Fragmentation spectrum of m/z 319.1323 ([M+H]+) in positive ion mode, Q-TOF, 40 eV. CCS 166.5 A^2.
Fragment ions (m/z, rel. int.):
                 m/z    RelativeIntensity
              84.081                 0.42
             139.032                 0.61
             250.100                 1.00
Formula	C16H19ClN4O
Smiles	Cc1cccc(CC(=O)N2CCCC2Cn2ccnn2)c1Cl
